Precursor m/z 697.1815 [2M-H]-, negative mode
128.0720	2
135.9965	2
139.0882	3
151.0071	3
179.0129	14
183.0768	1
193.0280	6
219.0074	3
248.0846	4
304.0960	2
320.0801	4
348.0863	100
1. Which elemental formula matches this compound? C15H16ClN5O3
2. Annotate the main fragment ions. 219.0074 C9H4ClN4O-; 193.0280 C8H6ClN4-; 179.0129 C7H4ClN4-
3. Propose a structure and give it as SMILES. c1cc(-c2nnn(CC(=O)N3CCCC(C(=O)O)C3)n2)ccc1Cl
4. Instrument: Bruker timsTOF Pro 2
5. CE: 20/40/60 eV combined
6. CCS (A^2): 254.5
